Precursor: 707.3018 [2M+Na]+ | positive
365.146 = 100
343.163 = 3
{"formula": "C17H21F3N2O2", "rdbe": "7", "instrument": "Bruker timsTOF Pro 2", "collision_energy": "20/40/60 eV combined", "ccs": "256.0"}
